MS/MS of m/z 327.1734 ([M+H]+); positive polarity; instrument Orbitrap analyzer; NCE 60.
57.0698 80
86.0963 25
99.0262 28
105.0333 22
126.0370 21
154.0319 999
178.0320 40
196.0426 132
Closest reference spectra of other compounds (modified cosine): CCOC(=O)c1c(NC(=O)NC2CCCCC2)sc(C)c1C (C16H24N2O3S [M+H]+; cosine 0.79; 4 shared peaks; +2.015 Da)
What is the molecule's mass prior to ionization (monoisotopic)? 326.1664
Which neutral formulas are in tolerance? C16H26N2O3S (-0.9 ppm), C9H20F6N6 (+2.3 ppm), C17H27O4P (+4.4 ppm), C16H29ClF2S (+4.5 ppm); 20 CHNOPSFCl formulas within 5 ppm
What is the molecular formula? C16H26N2O3S
What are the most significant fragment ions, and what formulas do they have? 196.0426 C9H10NO2S+, 178.0320 C9H8NOS+, 154.0319 C7H8NOS+, 57.0698 C4H9+
Can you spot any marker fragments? 57.0698 = butyl cation
Translate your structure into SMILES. CCOC(=O)c1cc(CC)sc1NC(=O)CCNC(C)(C)C
Structure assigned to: ethyl 2-[(N-tert-butyl-beta-alanyl)amino]-5-ethylthiophene-3-carboxylate
